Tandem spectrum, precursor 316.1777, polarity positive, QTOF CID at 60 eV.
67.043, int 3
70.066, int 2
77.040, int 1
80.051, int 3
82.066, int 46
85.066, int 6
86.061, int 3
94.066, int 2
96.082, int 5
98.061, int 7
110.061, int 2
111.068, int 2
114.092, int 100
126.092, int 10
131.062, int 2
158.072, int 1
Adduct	[M+H]+
Neutral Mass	315.1695
Formula	C16H21N5O2
Fragments	126.092 C7H12NO+; 114.092 C6H12NO+; 82.066 C5H8N+
Name	2-(methoxymethyl)-1-[(1-phenyl-1H-1,2,4-triazol-5-yl)methyl]pyrrolidine-2-carboxamide
Smiles	c1(-n2ncnc2CN2CCCC2(COC)C(N)=O)ccccc1
